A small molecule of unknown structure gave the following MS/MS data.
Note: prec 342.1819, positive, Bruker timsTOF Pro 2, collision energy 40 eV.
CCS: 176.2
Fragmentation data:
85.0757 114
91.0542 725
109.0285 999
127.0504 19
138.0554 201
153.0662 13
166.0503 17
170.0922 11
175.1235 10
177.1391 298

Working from [M+H]+: M = 342.1819 - 1.0073 = 341.1746 Da.
42 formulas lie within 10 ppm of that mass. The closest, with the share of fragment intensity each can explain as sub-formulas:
C12H23N9OS 0.0 ppm, 100%
C16H24FN3O4 -1.4 ppm, 100%
C19H23N3O3 +2.0 ppm, 100%
Result: C19H23N3O3 (+2.0 ppm, RDBE 10). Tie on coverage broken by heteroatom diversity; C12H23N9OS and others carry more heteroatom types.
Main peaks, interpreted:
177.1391 C11H17N2+, loss of C8H7NO3
138.0554 C7H8NO2+, loss of C12H16N2O
109.0285 C6H5O2+, loss of C13H19N3O
91.0542 C7H7+, loss of C12H17N3O3; benzyl/tropylium
85.0757 C4H9N2+, loss of C15H15NO3
Bond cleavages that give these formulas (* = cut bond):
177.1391 *N1CCN(Cc2ccccc2)CC1
138.0554 *CNC(=O)c1occc1C
109.0285 *C(=O)c1occc1C
91.0542 *Cc1ccccc1
Structure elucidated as Cc1ccoc1C(=O)NCC(=O)N1CCN(Cc2ccccc2)CC1; its formula is C19H23N3O3.
